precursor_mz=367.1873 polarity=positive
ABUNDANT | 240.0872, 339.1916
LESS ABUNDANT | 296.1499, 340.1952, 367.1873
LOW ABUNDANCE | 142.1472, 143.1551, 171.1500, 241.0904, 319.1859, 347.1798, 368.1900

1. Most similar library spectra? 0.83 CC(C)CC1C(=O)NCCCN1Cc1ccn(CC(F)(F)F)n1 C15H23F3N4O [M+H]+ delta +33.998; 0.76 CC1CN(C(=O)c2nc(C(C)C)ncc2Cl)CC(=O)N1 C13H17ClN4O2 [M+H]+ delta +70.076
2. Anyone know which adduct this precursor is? [M+H]+
3. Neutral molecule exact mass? 366.1789
4. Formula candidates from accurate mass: C10H24FN10O2P (-1.4 ppm), C16H28F2N2O3S (+3.1 ppm), C19H24F6 (+4.9 ppm), C12H27N6O5P (+5.4 ppm), C11H27ClN10S (-8.0 ppm); 59 CHNOPSFCl formulas within 10 ppm
5. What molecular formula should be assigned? C16H28F2N2O3S
6. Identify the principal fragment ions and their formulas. 339.1916 C15H29F2N2O2S+, 296.1499 C13H24F2NO2S+, 240.0872 C9H16F2NO2S+
7. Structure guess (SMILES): CC(C)CC1C(=O)NCCCN1S(=O)(=O)CC1CCCCC1(F)F
8. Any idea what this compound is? 4-[(2,2-difluorocyclohexyl)methanesulfonyl]-3-(2-methylpropyl)-1,4-diazepan-2-one
9. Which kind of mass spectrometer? Bruker timsTOF Pro 2
10. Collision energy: 20 eV
11. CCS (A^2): 181.6
